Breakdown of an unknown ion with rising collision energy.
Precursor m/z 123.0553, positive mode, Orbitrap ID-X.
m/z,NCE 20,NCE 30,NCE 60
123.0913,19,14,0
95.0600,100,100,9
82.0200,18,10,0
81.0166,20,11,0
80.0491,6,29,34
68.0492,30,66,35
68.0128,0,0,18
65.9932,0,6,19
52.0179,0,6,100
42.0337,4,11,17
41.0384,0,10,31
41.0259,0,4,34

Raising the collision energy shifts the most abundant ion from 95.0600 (C5H7N2+) to 52.0179 (C3H2N+).
adduct	[M+H-H2O]+
fragments	95.0600 C5H7N2+, 80.0491 C5H6N+, 52.0179 C3H2N+
formula	C6H8N2O2
smiles	CCc1ncc(C(=O)O)[nH]1
